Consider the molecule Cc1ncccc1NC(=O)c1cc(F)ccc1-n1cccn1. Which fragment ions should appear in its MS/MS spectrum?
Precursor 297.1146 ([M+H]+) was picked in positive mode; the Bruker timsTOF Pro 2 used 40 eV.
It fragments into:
strong (>30%): 189.0469 [C10H6FN2O+]
medium (5-30%): 134.0411 162.0363
weak (<5%): 148.0217 163.0323 146.0409 [C9H5FN+] 109.0771 161.0520 [C9H6FN2+] 171.0366 [C10H4FN2+]
CCS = 166.9
